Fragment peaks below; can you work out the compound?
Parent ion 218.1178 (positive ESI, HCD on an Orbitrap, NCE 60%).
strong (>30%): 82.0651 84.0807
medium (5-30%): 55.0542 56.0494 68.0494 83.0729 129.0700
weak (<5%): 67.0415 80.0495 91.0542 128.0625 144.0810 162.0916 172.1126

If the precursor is [M+H]+, then M = 218.1178 - 1.0073 = 217.1105 Da.
Within 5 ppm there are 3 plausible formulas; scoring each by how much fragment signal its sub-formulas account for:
C13H15NO2 +1.1 ppm, 100%
C6H15N7S -2.0 ppm, 94%
C10H16FNO3 -4.1 ppm, 94%
The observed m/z 129.0700 matches C10H9+, which is contained in C13H15NO2 and absent from C6H15N7S.
On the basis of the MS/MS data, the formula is C13H15NO2 (+1.1 ppm; 7 rings and double bonds).
Here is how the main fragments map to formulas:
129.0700 C10H9+, loss of C3H7NO2
84.0807 C5H10N+, loss of C8H6O2; tetrahydropyridinium (piperidine type)
83.0729 C5H9N+, loss of C8H7O2
82.0651 C5H8N+, loss of C8H8O2
68.0494 C4H6N+, loss of C9H10O2
56.0494 C3H6N+, loss of C10H10O2
55.0542 C4H7+, loss of C9H9NO2
Bond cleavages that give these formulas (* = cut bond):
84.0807 *C1CCCCN1*
83.0729 *C1CCCCN1*
82.0651 *C1CCCCN1*
55.0542 *CCCC*
Ontology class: Indolizidines
So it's O=C1C=C2C=CC3CC2(O1)C1CCCCN31, which fits C13H15NO2.
